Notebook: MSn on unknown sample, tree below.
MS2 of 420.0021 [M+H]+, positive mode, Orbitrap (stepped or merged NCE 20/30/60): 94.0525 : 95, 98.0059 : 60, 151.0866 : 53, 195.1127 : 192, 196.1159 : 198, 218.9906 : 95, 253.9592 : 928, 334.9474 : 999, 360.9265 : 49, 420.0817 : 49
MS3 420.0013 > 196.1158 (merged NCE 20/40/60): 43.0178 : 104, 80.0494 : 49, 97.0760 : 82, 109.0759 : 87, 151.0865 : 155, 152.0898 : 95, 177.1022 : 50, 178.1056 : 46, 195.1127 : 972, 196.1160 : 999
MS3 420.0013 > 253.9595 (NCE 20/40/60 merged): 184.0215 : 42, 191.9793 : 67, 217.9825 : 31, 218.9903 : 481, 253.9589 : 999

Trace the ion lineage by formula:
C15H16Cl2N3O3S2+ -(C4H10N2O3S)-> C11H6Cl2NS+
Q: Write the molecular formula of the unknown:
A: C15H15Cl2N3O3S2
Q: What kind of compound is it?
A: Thioethers / Aryl thioethers
Q: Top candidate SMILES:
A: CCCNC(=O)NS(=O)(=O)c1cnccc1Sc1ccc(Cl)c(Cl)c1
